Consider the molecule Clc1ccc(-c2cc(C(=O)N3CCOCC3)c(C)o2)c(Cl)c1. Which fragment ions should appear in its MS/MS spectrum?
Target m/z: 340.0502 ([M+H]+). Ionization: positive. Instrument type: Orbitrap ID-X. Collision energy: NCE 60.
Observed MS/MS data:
42.034:46 43.018:108 70.028:273 114.055:40 162.023:296 182.976:999 189.021:35 196.992:522 224.987:793 233.095:96 252.981:320
